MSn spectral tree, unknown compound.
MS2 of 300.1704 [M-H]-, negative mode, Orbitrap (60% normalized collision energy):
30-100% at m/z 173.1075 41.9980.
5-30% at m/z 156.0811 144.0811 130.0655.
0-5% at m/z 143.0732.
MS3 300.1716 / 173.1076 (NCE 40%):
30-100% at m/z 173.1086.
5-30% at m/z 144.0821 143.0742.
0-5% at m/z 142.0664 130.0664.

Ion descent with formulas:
C17H22N3O2-, minus C6H9NO2 gives C11H13N2-
State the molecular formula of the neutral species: C17H23N3O2. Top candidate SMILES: Cc1cccc2[nH]cc(CCNC(=O)NC3CCOCC3)c12.
